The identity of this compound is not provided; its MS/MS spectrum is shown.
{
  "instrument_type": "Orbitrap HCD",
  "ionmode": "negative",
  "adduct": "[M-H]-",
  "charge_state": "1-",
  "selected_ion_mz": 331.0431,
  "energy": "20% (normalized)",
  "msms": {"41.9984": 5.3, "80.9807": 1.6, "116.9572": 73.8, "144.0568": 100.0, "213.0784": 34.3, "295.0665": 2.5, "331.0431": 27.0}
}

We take [M-H]-, so the intact neutral weighs 331.0431 + 1.0073 = 332.0504 Da.
Formula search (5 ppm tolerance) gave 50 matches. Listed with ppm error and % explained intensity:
C11H14FN4O3PS -1.4 ppm, 99%
C15H13ClN4OS +1.6 ppm, 100%
C14H13N4O2PS +2.1 ppm, 99%
m/z 295.0665 -> C15H11N4OS- (from C15H13ClN4OS); no match within C14H13N4O2PS.
Since C15H13ClN4OS explains more fragment intensity than any rival, it was chosen (+1.6 ppm, RDBE 11).
Fragments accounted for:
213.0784 C11H9N4O-, loss of C4H3ClS
144.0568 C8H6N3-, loss of C7H6ClNOS
116.9572 C4H2ClS-, loss of C11H10N4O
41.9984 CNO-, loss of C14H12ClN3S; cyanate
Compound: O=C(NCCn1ccc(-c2ccncc2)n1)c1ccc(Cl)s1; Formula: C15H13ClN4OS
